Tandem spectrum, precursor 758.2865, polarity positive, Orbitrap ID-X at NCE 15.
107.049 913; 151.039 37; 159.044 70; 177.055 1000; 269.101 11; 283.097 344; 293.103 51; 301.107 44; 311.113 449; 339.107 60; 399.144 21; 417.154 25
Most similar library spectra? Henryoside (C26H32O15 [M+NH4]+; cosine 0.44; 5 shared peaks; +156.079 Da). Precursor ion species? [M+NH4]+. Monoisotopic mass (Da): 740.2528. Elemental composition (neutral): C34H44O18. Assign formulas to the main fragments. 339.107 C16H19O8+; 311.113 C15H19O7+; 177.055 C10H9O3+; 159.044 C10H7O2+; 107.049 C7H7O+. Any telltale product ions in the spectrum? 177.055 = feruloyl acylium; 107.049 = hydroxybenzyl. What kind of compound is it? Organic oxygen compounds > Organooxygen compounds > Carbohydrates and carbohydrate conjugates. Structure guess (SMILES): COc1cc(C=CC(=O)OC(C)(C)C(OC2OC(CO)C(O)C(O)C2O)C(=O)OCc2ccc(OC3OC(CO)C(O)C(O)C3O)cc2)ccc1O.
